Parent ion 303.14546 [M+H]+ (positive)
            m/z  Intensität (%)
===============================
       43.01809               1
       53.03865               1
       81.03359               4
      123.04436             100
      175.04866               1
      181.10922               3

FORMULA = C15H18N4O3
PRECURSOR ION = C15H19N4O3+
RDBE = 9
SMILES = Cc1cc(C(=O)Nc2nn(C)c3c2CC(C)C(=O)N3)c(C)o1
INSTRUMENT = Orbitrap ID-X
COLLISION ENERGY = NCE 45%
